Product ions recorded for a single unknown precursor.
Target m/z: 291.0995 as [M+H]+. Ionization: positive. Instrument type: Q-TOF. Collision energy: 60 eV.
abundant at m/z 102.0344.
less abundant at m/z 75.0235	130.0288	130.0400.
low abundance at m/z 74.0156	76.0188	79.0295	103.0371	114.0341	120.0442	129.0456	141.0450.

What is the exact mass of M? 290.0916. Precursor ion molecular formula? C15H11N6O+. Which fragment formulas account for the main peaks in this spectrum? 130.0400 C7H4N3+, 102.0344 C7H4N+, 75.0235 C6H3+. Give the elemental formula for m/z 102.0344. C7H4N+. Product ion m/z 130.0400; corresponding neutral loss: C8H7N3O. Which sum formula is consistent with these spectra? C15H10N6O. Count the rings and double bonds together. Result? 14. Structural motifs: amide, nitrile, benzene ring, pyrazole, pyrimidine. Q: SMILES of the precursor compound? c1cc(C(=O)Nc2cnn(-c3ncccn3)c2)ccc1C#N.
